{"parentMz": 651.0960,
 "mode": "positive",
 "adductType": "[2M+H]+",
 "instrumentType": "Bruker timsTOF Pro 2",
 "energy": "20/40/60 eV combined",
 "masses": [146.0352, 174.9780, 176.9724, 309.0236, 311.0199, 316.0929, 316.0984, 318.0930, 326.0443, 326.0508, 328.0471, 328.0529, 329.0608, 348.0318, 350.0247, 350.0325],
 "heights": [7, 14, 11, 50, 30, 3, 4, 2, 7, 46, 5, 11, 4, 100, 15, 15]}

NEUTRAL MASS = 325.0430
FORMULA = C14H10ClF2N3O2
RDBE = 10
SMILES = C(N)(=O)Nc1cccc(NC(=O)c2cc(F)c(F)cc2Cl)c1
NAME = N-[3-(carbamoylamino)phenyl]-2-chloro-4,5-difluorobenzamide
